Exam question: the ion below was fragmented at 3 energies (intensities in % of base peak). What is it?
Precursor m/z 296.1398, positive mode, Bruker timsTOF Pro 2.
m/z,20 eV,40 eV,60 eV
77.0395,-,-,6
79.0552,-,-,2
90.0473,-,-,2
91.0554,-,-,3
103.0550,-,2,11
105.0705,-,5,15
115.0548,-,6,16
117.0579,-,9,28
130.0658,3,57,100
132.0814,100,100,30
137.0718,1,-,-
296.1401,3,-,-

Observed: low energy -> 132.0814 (C9H10N+) base peak; high energy -> 130.0658 (C9H8N+) base peak.
Question: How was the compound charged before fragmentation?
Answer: [M+H]+
Question: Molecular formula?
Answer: C17H17N3O2
Question: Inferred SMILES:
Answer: NC(=O)c1ccc(NC(=O)C2Cc3ccccc3CN2)cc1
Question: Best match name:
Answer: N-(4-carbamoylphenyl)-1,2,3,4-tetrahydroisoquinoline-3-carboxamide
